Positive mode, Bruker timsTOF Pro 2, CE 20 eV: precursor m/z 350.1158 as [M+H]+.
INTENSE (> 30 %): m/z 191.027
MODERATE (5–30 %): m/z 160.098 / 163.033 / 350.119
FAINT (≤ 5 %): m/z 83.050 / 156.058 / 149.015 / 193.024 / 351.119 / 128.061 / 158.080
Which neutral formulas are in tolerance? C11H19F4N3O3S (+0.6 ppm), C18H20ClNO4 (+1.3 ppm), C10H24ClN3O6S (+3.1 ppm), C17H15N7S (-7.0 ppm); 83 CHNOPSFCl formulas within 10 ppm
Determine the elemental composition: C18H20ClNO4
SMILES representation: C12Cc3c(Cl)cccc3C1C2C(=O)N(CC(=O)O)C1CCOCC1
